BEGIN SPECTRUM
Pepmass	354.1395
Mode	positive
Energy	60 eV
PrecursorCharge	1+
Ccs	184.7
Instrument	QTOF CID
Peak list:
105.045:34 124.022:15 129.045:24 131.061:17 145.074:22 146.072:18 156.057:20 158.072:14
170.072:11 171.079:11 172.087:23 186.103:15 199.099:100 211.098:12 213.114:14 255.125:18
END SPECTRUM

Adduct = [M+H]+
Formula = C18H19N5OS
Precursor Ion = C18H20N5OS+
Fragments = 199.099 C11H11N4+, 172.087 C10H10N3+, 156.057 C9H6N3+, 129.045 C8H5N2+, 105.045 C6H5N2+
Smiles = c1cc(-c2cc(N3CCOC(c4nc(C)cs4)C3)nc(C)n2)ccn1
